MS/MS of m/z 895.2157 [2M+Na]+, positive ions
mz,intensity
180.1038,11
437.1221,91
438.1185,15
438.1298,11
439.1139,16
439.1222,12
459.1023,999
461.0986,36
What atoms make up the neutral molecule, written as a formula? C20H24N2O5S2. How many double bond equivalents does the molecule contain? 10. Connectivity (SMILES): CN(CC1COc2ccccc2O1)C(=O)C1CCCN(S(=O)(=O)c2cccs2)C1. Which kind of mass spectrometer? Bruker timsTOF Pro 2. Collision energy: stepped 20/40/60 eV. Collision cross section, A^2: 277.4.
